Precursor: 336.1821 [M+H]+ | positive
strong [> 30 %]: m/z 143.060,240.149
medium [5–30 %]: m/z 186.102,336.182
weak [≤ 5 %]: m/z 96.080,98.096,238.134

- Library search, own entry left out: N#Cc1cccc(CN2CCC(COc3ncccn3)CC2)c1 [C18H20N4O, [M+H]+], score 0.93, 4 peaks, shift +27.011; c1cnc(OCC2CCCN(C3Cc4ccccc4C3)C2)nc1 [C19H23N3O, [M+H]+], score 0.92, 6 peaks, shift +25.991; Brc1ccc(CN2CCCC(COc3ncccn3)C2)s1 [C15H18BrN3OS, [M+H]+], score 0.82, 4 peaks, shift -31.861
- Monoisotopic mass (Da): 335.1746
- What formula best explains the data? C19H21N5O
- Assign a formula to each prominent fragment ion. 240.149 C15H18N3+, 186.102 C11H12N3+, 143.060 C9H7N2+, 96.080 C6H10N+
- Best-matching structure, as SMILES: C(c1ccc2nccnc2c1)N1CCCC(COc2cnccn2)C1
- Which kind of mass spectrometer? Orbitrap ID-X
- CE: NCE 30%
